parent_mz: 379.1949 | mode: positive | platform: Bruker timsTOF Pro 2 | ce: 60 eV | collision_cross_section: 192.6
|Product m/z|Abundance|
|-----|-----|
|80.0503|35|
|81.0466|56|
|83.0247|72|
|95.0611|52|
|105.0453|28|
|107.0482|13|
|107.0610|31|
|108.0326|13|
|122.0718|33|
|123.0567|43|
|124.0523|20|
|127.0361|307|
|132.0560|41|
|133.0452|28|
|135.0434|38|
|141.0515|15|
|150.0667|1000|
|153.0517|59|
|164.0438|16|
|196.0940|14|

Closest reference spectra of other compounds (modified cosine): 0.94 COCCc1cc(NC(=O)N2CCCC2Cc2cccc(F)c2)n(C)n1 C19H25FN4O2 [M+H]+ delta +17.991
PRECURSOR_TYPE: [M+H]+
Candidate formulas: C19H24F2N4O2 (+2.4 ppm), C11H23FN10O4 (-3.1 ppm), C11H28F2N6O4S (+4.1 ppm); 72 CHNOPSFCl formulas within 10 ppm
What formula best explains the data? C19H24F2N4O2
Top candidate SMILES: C1CCC(c2cc(F)ccc2F)CN1C(=O)Nc1cc(CCOC)nn1C
